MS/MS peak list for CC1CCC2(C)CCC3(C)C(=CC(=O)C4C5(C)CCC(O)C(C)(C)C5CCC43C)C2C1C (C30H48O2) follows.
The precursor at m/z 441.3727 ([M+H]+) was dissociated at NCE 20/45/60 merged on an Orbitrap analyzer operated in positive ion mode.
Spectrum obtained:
Peak,mz,Relative
1,441.3724,100
2,149.0956,15
3,95.0850,14
4,107.0850,10
5,121.1007,9
6,109.1007,9
7,81.0694,9
8,135.1163,8
9,69.0694,7
10,133.1007,7
11,287.2365,7
12,235.1690,6
